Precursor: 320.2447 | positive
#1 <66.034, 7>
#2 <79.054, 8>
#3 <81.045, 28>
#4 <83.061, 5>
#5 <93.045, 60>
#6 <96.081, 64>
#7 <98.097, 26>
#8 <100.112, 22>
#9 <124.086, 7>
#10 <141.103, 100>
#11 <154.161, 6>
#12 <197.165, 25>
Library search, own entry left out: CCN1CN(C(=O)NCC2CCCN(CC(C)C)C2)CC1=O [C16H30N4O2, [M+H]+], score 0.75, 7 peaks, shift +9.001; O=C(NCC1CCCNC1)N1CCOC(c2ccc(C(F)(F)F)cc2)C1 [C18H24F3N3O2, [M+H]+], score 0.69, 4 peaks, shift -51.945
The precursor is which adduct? [M+H]+
Formula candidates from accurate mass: C17H29N5O (+0.7 ppm), C17H34FNOS (+9.1 ppm), C14H33N5OS (-9.9 ppm); 8 CHNOPSFCl formulas within 10 ppm
Molecular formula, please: C17H29N5O
Annotate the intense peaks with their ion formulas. 141.103 C7H13N2O+; 96.081 C6H10N+; 93.045 C5H5N2+
Q: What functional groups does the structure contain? tertiary amine, urea, piperidine
Assigned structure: CC(C)CN1CCCC(CNC(=O)N(C)Cc2cnccn2)C1
Putative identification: 1-methyl-3-{[1-(2-methylpropyl)piperidin-3-yl]methyl}-1-[(pyrazin-2-yl)methyl]urea
Instrument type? Bruker timsTOF Pro 2
Energy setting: 60 eV
Collision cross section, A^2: 175.1
